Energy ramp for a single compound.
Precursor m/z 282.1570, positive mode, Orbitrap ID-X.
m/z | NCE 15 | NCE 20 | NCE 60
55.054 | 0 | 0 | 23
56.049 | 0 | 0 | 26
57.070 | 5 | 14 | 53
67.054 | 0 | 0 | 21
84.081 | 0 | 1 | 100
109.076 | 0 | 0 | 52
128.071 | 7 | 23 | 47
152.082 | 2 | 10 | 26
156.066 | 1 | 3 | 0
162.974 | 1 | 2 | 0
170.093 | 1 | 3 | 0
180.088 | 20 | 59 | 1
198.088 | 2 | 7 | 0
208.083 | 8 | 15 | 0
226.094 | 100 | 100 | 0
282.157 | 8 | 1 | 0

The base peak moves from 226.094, C8H12N5O3+, at the lowest energy to 84.081, C5H10N+, at the highest.
Precursor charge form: [M+H]+. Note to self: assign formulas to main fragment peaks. 226.094 C8H12N5O3+, 208.083 C8H10N5O2+, 180.088 C7H10N5O+, 128.071 C6H10NO2+, 84.081 C5H10N+, 67.054 C5H7+, 57.070 C4H9+, 56.049 C3H6N+. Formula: C12H19N5O3. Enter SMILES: CC(C)(C)n1nnc(C(=O)N2CCCCC2C(=O)O)n1.
